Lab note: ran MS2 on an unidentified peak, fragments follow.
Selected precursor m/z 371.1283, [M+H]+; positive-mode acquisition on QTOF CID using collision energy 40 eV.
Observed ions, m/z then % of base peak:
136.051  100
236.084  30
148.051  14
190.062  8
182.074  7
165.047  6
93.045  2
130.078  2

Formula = C19H19ClN4O2
Smiles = O=C(CCn1nc2ccccn2c1=O)N1CCC(c2ccc(Cl)cc2)C1
